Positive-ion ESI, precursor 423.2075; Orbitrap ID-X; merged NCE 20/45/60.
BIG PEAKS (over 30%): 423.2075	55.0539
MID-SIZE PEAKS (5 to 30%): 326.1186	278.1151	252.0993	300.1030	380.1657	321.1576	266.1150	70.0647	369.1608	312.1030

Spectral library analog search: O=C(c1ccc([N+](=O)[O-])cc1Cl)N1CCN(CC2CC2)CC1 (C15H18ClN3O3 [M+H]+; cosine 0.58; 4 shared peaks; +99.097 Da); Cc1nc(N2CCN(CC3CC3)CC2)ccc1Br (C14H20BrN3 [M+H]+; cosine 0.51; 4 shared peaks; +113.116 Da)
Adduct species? [M+H]+
Which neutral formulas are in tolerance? C21H26N8S (+0.3 ppm), C22H32Cl2N4 (-0.4 ppm), C20H28ClFN6O (+1.2 ppm), C15H28ClF5N6 (+4.3 ppm); 58 CHNOPSFCl formulas within 5 ppm
Give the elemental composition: C21H26N8S
Identify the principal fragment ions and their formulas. 380.1657 C19H22N7S+, 369.1608 C17H21N8S+, 326.1186 C15H16N7S+, 321.1576 C16H17N8+, 266.1150 C13H12N7+, 252.0993 C12H10N7+, 70.0647 C4H8N+, 55.0539 C4H7+
Q: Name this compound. KHK-IN-1
Annotated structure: C1(CNc2ncnc3c(Nc4ccccc4SC)nc(N4CCNCC4)nc23)CC1
